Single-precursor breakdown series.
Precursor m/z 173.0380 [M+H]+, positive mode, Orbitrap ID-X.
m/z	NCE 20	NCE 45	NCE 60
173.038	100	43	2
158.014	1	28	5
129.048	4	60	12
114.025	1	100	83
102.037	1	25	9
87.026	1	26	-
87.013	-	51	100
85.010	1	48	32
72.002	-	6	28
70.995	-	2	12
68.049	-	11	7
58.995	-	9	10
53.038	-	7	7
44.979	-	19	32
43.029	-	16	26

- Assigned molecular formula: C6H8N2O2S
- Proposed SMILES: CCc1nc(N)sc1C(=O)O
